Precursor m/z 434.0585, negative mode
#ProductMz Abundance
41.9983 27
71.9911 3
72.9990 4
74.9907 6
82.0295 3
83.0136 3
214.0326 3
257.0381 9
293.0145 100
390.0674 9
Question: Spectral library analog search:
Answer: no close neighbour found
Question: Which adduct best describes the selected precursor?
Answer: [M-H]-
Question: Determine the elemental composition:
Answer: C19H18ClN3O5S
Question: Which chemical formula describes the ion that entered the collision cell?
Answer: C19H17ClN3O5S-
Question: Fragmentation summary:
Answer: 390.0674 C18H17ClN3O3S-, 293.0145 C13H10ClN2O2S-, 41.9983 CNO-
Question: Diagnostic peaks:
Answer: 41.9983 = cyanate
Question: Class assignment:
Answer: Organic acids and derivatives > Carboxylic acids and derivatives > Amino acids, peptides, and analogues
Question: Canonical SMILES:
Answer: Cc1onc(-c2ccccc2Cl)c1C(=O)NC1C(=O)N2C1SC(C)(C)C2C(=O)O
Question: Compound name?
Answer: cloxacillin
Question: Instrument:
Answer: Orbitrap ID-X, MSn scans merged into one pseudo-MS2
Question: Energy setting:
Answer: merged NCE 15/20/40/60
